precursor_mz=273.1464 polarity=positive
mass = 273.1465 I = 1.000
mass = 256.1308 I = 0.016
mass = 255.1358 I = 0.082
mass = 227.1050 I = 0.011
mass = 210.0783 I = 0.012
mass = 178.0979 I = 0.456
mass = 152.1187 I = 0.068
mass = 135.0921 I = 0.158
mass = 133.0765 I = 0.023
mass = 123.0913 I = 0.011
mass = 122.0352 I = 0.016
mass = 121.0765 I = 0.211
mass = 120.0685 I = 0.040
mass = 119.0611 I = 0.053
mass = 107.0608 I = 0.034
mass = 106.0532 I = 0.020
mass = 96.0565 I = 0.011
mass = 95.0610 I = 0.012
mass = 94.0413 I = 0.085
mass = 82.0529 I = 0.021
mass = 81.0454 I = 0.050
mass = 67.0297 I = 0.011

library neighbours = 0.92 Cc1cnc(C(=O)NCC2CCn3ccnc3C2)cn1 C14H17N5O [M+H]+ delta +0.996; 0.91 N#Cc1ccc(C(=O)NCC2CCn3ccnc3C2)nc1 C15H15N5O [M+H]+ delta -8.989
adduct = [M+H]+
formula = C13H16N6O
groups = amide; imidazole
smiles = Nc1nccnc1C(=O)NCC1CCn2ccnc2C1
instrument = Bruker timsTOF Pro 2
collision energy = 20/40/60 eV combined
ccs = 161.5
